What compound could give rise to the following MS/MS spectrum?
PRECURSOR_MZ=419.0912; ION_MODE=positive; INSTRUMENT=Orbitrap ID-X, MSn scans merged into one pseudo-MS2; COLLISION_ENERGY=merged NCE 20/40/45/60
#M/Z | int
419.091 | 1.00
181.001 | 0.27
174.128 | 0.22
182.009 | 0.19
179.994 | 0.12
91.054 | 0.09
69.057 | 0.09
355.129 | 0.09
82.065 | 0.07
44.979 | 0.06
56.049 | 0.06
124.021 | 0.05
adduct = [M+H]+
formula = C20H22N2O2S3
smiles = Cc1csc(-c2csc(S(=O)(=O)N3CCC(Cc4ccccc4)CC3)c2)n1
name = 4-BENZYL-1-{[4-(4-METHYL-1,3-THIAZOL-2-YL)THIOPHEN-2-YL]SULFONYL}PIPERIDINE
